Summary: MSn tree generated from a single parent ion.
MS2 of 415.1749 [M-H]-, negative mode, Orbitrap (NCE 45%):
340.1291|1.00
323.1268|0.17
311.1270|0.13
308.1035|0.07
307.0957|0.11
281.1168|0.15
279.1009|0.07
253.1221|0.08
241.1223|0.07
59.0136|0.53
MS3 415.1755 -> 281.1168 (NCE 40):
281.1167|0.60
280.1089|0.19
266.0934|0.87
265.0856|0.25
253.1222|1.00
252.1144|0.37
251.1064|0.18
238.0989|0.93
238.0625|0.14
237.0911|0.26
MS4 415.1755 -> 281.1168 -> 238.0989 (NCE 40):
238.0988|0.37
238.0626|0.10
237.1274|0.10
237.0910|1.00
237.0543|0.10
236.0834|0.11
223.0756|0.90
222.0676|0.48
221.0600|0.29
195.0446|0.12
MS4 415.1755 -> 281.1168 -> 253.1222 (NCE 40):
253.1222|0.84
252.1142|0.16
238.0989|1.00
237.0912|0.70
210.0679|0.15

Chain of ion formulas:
C23H27O7- -(C5H10O4)-> C18H17O3- -(C2H3O)-> C16H14O2-
C23H27O7- -(C5H10O4)-> C18H17O3- -(CO)-> C17H17O2-
- Anyone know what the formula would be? C23H28O7
- Biosynthetic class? Terpenoids / Diterpenoids
- Can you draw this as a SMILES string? COC(=O)C1(C)C(=O)C=CC2(C)c3c(O)cc(C(C)C)cc3C(O)C(OC(C)=O)C12
